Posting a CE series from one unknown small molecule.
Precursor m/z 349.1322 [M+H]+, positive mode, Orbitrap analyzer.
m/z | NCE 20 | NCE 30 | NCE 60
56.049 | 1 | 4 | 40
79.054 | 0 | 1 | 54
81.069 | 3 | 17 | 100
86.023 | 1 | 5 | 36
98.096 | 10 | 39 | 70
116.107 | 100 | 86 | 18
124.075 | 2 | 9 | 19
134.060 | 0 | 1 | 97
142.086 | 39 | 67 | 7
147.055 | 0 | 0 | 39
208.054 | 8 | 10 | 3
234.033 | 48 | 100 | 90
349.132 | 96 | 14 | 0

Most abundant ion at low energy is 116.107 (C6H14NO+); at high energy it is 81.069 (C6H9+).
- Peak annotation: 234.033 C10H8N3O2S+, 142.086 C7H12NO2+, 124.075 C7H10NO+, 116.107 C6H14NO+, 98.096 C6H12N+, 86.023 C3H4NO2+, 81.069 C6H9+, 79.054 C6H7+
- Elemental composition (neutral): C16H20N4O3S
- Suggested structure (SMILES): c1(NC(=O)N2CC(O)C(C)(C)C2)nnc(-c2ccc(OC)cc2)s1
